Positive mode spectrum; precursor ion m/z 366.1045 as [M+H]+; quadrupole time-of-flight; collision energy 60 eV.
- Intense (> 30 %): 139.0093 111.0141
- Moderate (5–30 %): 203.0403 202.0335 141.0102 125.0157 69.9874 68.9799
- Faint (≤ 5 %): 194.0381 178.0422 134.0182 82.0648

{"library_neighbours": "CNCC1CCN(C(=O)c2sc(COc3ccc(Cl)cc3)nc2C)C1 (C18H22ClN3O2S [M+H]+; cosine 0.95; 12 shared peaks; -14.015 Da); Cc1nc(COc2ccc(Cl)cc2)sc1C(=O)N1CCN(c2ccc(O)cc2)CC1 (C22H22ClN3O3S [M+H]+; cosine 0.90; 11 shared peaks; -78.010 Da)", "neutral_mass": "365.0965", "formula": "C17H20ClN3O2S", "diagnostic_ions": "125.0157 = chlorobenzyl", "groups": "amide; primary amine; benzene ring; pyrrolidine; thiazole; aryl chloride", "smiles": "O=C(c1sc(COc2ccc(Cl)cc2)nc1C)N1CCC(CN)C1"}
